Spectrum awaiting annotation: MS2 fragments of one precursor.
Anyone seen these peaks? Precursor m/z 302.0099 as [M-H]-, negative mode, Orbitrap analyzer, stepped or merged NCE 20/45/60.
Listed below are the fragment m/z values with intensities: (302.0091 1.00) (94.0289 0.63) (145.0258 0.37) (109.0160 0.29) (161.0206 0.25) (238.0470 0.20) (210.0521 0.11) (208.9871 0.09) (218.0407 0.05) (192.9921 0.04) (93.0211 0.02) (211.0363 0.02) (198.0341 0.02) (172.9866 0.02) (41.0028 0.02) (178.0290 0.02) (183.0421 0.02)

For [M-H]- the neutral molecule weighs 302.0099 + 1.0073 = 303.0172.
Exam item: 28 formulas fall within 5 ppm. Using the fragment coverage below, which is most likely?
C10H5N7O3S -0.9 ppm, 95%
C7H9ClF3N5OS +1.1 ppm, 84%
C6H9F3N5O2PS +1.7 ppm, 95%
C12H8F3NO3S -1.7 ppm, 99%
Consensus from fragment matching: C12H8F3NO3S (-1.7 ppm error, RDBE 8).
What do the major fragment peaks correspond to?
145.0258 C7H4F3-, loss of C5H3NO3S
94.0289 C5H4NO-, loss of C7H3F3O2S
With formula C12H8F3NO3S, the structure that explains the spectrum is O=S(=O)(c1cccc(C(F)(F)F)c1)c1ccc(O)cn1.
